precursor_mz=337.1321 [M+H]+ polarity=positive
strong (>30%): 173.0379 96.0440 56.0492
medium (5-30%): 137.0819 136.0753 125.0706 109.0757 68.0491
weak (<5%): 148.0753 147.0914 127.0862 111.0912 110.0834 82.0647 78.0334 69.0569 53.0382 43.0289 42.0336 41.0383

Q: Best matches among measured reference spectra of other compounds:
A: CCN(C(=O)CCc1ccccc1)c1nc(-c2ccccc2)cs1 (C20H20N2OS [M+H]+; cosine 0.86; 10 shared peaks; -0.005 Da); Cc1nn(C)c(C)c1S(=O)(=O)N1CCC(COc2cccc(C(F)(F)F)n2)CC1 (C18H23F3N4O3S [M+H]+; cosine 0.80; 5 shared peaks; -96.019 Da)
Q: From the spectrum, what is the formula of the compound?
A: C15H20N4O3S
Q: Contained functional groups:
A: sulfonamide, pyridine, pyrrolidine, pyrazole
Q: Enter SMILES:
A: Cc1nn(C)c(C)c1S(=O)(=O)N1CCC(Oc2ccccn2)C1
Q: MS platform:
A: Orbitrap ID-X
Q: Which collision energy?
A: NCE 60
